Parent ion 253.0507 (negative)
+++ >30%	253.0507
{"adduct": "[M-H]-", "neutral_mass": "254.0579", "formula": "C15H10O4", "smiles": "O=c1cc(-c2ccc(O)c(O)c2)oc2ccccc12", "name": "3',4'-Dihydroxyflavone", "instrument": "Orbitrap ID-X", "collision_energy": "NCE 20%"}
